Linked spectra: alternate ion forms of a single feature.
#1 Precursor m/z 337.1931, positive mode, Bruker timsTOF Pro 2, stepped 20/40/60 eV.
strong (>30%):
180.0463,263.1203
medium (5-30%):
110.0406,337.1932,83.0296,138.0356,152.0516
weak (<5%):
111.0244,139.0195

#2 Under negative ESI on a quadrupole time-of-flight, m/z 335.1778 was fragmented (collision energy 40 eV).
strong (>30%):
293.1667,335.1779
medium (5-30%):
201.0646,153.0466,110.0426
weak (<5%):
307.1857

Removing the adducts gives 336.1858 from 337.1931 as [M+H]+, 336.1851 from 335.1778 as [M-H]-.
1. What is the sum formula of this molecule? C18H25FN2O3
2. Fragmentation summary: from the [M-H]- precursor, 307.1857 C17H24FN2O2-; 153.0466 C7H6FN2O-; 110.0426 C6H5FN-
3. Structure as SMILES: CC(=O)Nc1ccc(F)c(C(=O)N2CCC(OCC(C)C)CC2)c1
